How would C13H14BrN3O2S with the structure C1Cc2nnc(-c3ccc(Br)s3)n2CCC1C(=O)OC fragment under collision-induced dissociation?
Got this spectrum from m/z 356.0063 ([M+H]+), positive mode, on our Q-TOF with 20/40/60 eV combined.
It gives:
[356.007,100] [295.985,38] [202.044,14] [187.917,13] [217.067,7] [241.938,7] [216.060,5] [323.980,4] [279.955,3] [267.954,2]
